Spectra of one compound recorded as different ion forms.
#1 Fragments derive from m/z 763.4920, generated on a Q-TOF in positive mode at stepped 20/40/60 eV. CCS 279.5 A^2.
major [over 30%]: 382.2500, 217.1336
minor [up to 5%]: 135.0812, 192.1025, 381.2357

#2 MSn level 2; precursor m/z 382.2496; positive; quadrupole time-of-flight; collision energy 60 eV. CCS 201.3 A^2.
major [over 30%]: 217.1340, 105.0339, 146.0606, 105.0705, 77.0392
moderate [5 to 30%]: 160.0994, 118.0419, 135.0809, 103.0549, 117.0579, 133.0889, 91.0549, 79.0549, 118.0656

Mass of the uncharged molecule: 381.2424 from 763.4920 as [2M+H]+, 381.2423 from 382.2496 as [M+H]+.
Molecular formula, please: C23H31N3O2. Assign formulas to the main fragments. from the [2M+H]+ precursor, 382.2500 C23H32N3O2+; 217.1336 C13H17N2O+; 135.0812 C9H11O+. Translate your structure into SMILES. CCN1CCN(c2ccc(C(=O)N(C)CCc3ccccc3OC)cc2)CC1. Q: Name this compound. 4-(4-ethylpiperazin-1-yl)-N-[2-(2-methoxyphenyl)ethyl]-N-methylbenzamide.
